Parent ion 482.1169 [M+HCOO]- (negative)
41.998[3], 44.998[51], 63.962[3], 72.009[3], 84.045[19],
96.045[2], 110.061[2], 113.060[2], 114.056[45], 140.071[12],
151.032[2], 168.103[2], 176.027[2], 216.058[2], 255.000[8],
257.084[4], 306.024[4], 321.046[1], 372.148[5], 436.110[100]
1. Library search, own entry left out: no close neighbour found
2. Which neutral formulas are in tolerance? C20H24ClN3O4S (+2.5 ppm), C26H19N3O2S (-2.5 ppm), C10H22ClF6N7OS (-2.8 ppm), C12H29Cl2N7O2S2 (-3.3 ppm), C16H30Cl2FNO5S (-4.3 ppm); 129 CHNOPSFCl formulas within 5 ppm
3. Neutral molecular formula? C20H24ClN3O4S
4. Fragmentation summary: 436.110 C20H23ClN3O4S-; 255.000 C10H8ClN2O2S-; 140.071 C7H10NO2-; 114.056 C5H8NO2-; 84.045 C4H6NO-
5. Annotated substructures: amide, sulfonamide, benzene ring, piperidine, aryl chloride
6. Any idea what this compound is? N-{1-[5-(3-CHLOROPHENYL)-4-METHYL-1,1-DIOXIDO-3-ISOTHIAZOLYL]-4-PIPERIDINYL}TETRAHYDRO-2-FURANCARBOXAMIDE
7. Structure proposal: CC1=C(c2cccc(Cl)c2)S(=O)(=O)N=C1N1CCC(NC(=O)C2CCCO2)CC1
8. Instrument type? Orbitrap ID-X
9. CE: stepped or merged NCE 15/20/60
